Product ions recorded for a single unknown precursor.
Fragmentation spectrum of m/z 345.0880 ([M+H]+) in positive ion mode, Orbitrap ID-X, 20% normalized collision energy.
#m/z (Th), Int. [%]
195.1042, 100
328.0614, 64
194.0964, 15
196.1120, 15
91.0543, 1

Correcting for [M+H]+, the parent compound comes out at 345.0880 - 1.0073 = 344.0807 Da.
Of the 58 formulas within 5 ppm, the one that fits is C15H15F3N2O2S (+0.3 ppm, RDBE 8).
Fragment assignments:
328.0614 C15H13F3NO2S+, loss of ammonia (H3N)
196.1120 C14H14N+, loss of CH2F3NO2S
195.1042 C14H13N+, loss of CH3F3NO2S
194.0964 C14H12N+, loss of CH4F3NO2S
Structural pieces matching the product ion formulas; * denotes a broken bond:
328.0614 *C(c1ccccc1)C(NS(=O)(=O)C(F)(F)F)c1ccccc1
196.1120 *C(c1ccccc1)C(N)c1ccccc1
195.1042 *C(c1ccccc1)C(N)c1ccccc1
194.0964 *C(c1ccccc1)C(N)c1ccccc1
Best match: NC(c1ccccc1)C(NS(=O)(=O)C(F)(F)F)c1ccccc1 [C15H15F3N2O2S]
